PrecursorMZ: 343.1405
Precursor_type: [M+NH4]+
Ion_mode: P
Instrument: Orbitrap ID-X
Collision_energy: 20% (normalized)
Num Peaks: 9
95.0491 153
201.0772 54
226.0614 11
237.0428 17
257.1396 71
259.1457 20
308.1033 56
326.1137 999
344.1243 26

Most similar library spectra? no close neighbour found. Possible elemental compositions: C10H21ClN5O3P (-1.2 ppm), C17H15N3O4 (+1.3 ppm), C9H19N5O6S (+3.3 ppm), C14H22ClF2NOS (-3.7 ppm), C12H16ClN7O2 (+3.9 ppm); 26 CHNOPSFCl formulas within 5 ppm. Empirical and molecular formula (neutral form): C17H15N3O4. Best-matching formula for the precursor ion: C17H19N4O4+. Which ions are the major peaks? 326.1137 C17H16N3O4+; 308.1033 C17H14N3O3+; 95.0491 C6H7O+. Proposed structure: Cc1ccc(CC(=O)Nc2cccc(-n3ccc(C(=O)O)n3)c2)o1.
